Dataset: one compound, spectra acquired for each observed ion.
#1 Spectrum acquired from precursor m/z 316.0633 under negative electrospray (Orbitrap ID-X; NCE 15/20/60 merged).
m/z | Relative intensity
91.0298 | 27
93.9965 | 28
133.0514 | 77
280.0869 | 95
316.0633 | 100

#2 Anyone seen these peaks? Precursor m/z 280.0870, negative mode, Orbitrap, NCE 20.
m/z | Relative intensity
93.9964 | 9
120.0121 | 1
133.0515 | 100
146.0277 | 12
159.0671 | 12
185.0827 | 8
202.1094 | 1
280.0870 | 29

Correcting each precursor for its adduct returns 281.0939 from 316.0633 as [M+Cl]-; 281.0943 from 280.0870 as [M-H]-.
1. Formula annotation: C11H15N5O2S
2. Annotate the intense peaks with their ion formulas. from the [M+Cl]- precursor, 280.0869 C11H14N5O2S-, 133.0514 C6H5N4-, 93.9965 CH4NO2S-
3. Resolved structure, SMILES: CS(=O)(=O)NC1CC(Nc2ncnc3[nH]ccc23)C1
